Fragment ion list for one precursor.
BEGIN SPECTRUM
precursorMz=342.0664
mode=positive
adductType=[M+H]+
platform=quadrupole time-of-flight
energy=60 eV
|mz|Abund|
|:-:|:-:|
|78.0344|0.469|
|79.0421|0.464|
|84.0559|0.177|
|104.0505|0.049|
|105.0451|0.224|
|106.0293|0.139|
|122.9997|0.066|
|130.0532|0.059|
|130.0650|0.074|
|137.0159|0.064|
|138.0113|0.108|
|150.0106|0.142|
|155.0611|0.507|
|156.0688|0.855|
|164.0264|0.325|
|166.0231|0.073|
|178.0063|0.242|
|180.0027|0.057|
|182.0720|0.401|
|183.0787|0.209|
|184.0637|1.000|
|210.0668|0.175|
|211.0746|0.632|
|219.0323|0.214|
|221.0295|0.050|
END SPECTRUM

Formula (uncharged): C15H11N5O3S
Present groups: aniline nitrogen; sulfonamide; benzene ring; pyridine; imidazole
Inferred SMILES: O=S(=O)(Nc1ccc2nc(-c3ccccn3)oc2c1)c1c[nH]cn1
Exam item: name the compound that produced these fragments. N-[2-(pyridin-2-yl)-1,3-benzoxazol-6-yl]-1H-imidazole-4-sulfonamide
